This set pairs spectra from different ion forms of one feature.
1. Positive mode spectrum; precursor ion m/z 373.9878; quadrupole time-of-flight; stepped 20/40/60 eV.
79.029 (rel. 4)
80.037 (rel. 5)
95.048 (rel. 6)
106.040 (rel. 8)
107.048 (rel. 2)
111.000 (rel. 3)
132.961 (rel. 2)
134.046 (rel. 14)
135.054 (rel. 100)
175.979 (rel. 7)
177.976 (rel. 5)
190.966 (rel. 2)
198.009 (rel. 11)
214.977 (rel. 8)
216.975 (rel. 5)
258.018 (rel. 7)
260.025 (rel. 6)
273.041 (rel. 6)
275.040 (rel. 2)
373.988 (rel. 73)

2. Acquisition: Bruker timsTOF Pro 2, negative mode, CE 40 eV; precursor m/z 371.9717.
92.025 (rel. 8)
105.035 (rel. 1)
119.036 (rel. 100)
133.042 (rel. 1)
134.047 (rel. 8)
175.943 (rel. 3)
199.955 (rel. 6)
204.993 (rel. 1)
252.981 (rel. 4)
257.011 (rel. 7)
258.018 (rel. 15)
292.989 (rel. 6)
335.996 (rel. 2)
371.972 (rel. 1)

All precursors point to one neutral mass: 372.9805 from 373.9878 as [M+H]+; 372.9790 from 371.9717 as [M-H]-.
FORMULA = C12H9Cl2N5O3S
FRAGMENTS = from the [M+H]+ precursor, 134.046 C5H4N5+
SMILES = COc1cc(Cl)c(S(=O)(=O)Nc2nc3ncccn3n2)cc1Cl
NAME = 2,5-dichloro-4-methoxy-N-{[1,2,4]triazolo[1,5-a]pyrimidin-2-yl}benzene-1-sulfonamide
